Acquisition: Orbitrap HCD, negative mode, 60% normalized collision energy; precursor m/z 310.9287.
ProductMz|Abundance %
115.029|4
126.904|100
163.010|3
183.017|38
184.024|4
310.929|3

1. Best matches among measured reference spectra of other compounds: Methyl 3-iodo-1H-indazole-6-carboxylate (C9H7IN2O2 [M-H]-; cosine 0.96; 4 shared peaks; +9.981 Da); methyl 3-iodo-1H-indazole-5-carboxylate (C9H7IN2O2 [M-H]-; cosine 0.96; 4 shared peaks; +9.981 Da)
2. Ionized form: [M-H]-
3. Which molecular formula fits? C8H4F3IN2
4. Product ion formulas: 184.024 C8H3F3N2-; 183.017 C8H2F3N2-; 163.010 C8HF2N2-; 126.904 I-; 115.029 C7H3N2-
5. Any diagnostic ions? 126.904 = iodide
6. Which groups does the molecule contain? benzene ring; pyrazole; trifluoromethyl
7. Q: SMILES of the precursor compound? FC(F)(F)c1ccc2c(I)[nH]nc2c1
8. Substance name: 3-Iodo-6-(trifluoromethyl)-1H-indazole
